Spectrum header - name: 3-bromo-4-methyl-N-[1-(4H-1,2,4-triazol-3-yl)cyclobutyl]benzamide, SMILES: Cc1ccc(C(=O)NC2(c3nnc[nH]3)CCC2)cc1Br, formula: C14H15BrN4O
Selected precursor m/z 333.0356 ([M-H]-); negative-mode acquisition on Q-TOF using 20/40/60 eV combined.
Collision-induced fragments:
strong (>30%): 305.005 333.036
medium (5-30%): 78.919 93.020 120.057 135.031 211.972
weak (<5%): 236.966
CCS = 174.0
